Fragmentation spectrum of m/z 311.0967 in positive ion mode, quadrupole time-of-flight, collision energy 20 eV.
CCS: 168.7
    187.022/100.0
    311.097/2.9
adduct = [M+H]+
candidate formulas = C16H14N4OS (+1.9 ppm), C8H15F5N4OS (+2.4 ppm), C14H21Cl2FO2 (-2.7 ppm), C12H14N4O6 (-6.2 ppm), C9H11FN10S (+6.9 ppm); 60 CHNOPSFCl formulas within 10 ppm
formula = C16H14N4OS
groups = amide, benzene ring, thiophene
smiles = O=C(c1sccc1-c1ccccc1)N1CC(n2ccnn2)C1
